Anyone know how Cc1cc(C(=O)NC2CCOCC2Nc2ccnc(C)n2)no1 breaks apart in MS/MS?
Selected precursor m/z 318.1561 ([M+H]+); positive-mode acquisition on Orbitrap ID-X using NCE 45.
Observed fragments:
HIGH [30-100%]: 235.1188 [C11H15N4O2+], 110.0710 [C5H8N3+], 83.0489 [C5H7O+], 192.1129 [C10H14N3O+], 122.0709 [C6H8N3+], 162.1024 [C9H12N3+]
MID [5-30%]: 174.1024 [C10H12N3+], 135.0789 [C7H9N3+], 164.0816 [C8H10N3O+], 300.1458 [C15H18N5O2+], 136.0868 [C7H10N3+], 134.0709 [C7H8N3+]
